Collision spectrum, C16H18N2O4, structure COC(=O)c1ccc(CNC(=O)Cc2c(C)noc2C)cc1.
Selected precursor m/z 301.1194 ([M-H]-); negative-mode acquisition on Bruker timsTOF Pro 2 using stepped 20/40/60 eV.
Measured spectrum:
| m/z | rel. int. | ion |
|---|---|---|
| 69.036 | 13 |  |
| 92.051 | 4 | C6H6N- |
| 97.029 | 2 |  |
| 110.062 | 19 | C6H8NO- |
| 135.046 | 6 | C8H7O2- |
| 162.056 | 5 | C9H8NO2- |
| 190.052 | 75 | C10H8NO3- |
| 301.121 | 100 | C16H17N2O4- |
Collision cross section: 178.1
